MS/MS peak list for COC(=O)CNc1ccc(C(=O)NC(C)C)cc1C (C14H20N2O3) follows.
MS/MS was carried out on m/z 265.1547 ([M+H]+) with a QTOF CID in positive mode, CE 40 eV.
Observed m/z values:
- MAJOR [> 30 %]: 118.0654 [C8H8N+] / 120.0811 [C8H10N+] / 146.0606 [C9H8NO+] / 206.0821 [C11H12NO3+]
- MODERATE [5–30 %]: 91.0542 [C7H7+] / 107.0732 [C7H9N+] / 117.0575 [C8H7N+] / 145.0766 [C9H9N2+] / 163.0875 [C9H11N2O+]
- MINOR [≤ 5 %]: 93.0701 [C7H9+] / 106.0651 [C7H8N+] / 134.0606 [C8H8NO+] / 148.0737 / 205.0982 [C11H13N2O2+]
CCS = 166.8
